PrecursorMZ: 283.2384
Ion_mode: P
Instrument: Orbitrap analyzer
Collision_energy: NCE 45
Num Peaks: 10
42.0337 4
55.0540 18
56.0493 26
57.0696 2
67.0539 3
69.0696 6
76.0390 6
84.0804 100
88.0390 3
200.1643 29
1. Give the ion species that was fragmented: [M+H]+
2. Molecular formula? C16H30N2O2
3. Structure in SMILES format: CC1(C)CCC(C)(C)N(C(=O)COC2CCNCC2)C1
